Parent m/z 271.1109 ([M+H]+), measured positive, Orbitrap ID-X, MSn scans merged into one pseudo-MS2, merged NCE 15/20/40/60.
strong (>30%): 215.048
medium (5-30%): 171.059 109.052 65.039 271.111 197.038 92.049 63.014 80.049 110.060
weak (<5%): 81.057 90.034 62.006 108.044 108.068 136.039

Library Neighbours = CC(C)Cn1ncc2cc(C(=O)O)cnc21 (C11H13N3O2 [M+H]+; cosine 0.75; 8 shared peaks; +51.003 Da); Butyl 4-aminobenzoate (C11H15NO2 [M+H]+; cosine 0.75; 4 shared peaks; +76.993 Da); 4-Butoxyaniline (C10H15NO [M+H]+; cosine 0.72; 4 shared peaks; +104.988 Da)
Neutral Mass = 270.1038
Formula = C12H18N2O3S
Fragments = 215.048 C8H11N2O3S+, 197.038 C8H9N2O2S+, 171.059 C7H11N2OS+, 109.052 C6H7NO+, 92.049 C6H6N+
Neutral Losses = C4H8 (butene) to 215.048, C5H8O2 (a Boc group, as isobutene + CO2) to 171.059
Groups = carbamate; benzene ring
Smiles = CC(C)(C)OC(=O)Nc1cccc(S(C)(=N)=O)c1
